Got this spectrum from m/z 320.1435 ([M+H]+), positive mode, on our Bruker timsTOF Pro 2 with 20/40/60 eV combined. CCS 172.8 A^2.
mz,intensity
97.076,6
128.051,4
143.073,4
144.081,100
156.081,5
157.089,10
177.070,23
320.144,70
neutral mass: 319.1354
precursor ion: C16H22N3O2S+
formula: C16H21N3O2S
rdbe: 8
smiles: C1CN(Cc2cc(C)nc3ccccc23)CCN1S(C)(=O)=O
